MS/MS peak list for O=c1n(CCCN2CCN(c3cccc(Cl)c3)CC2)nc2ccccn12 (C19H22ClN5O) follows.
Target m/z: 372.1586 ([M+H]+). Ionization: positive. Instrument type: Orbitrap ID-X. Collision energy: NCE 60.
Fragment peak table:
n	m/z	интенсивность
1	148.0503	100
2	176.0818	39
3	148.0867	24
4	96.0440	19
5	133.0758	7
6	78.0336	3
7	93.0444	3
8	121.0757	2
